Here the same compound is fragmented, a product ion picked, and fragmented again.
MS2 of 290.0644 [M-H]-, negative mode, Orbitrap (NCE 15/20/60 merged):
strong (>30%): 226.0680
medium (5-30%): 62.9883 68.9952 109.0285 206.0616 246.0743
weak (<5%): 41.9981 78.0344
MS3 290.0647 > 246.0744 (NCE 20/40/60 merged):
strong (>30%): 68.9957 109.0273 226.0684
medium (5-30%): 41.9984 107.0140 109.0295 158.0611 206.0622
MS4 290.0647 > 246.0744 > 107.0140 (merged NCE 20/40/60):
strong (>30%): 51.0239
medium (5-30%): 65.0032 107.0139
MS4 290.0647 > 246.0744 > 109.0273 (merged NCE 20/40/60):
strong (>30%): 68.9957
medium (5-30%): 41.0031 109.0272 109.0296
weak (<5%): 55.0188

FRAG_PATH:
C12H11F3NO4- -(CO2)-> C11H11F3NO2- -(C5H8F3N)-> C6H3O2-
C12H11F3NO4- -(CO2)-> C11H11F3NO2- -(C7H7NO2)-> C4H4F3-
- Give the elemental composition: C12H12F3NO4
- Translate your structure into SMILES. Cc1ccc(C(=O)N2CCC(C(=O)O)(C(F)(F)F)C2)o1
- Give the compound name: 1-(5-methylfuran-2-carbonyl)-3-(trifluoromethyl)pyrrolidine-3-carboxylic acid
